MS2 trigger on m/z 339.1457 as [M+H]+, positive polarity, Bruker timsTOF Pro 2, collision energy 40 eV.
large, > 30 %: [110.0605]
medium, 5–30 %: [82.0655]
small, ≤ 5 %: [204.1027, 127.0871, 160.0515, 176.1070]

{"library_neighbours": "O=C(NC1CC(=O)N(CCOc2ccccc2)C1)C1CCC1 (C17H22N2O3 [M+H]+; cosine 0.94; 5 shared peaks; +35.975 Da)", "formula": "C18H18N4O3", "fragments": "204.1027 C12H14NO2+; 110.0605 C6H8NO+; 82.0655 C5H8N+", "groups": "amide, lactam, nitrile, benzene ring", "smiles": "c1[nH]c(C(=O)NC2CC(=O)N(CCOc3ccccc3)C2)cc1C#N"}
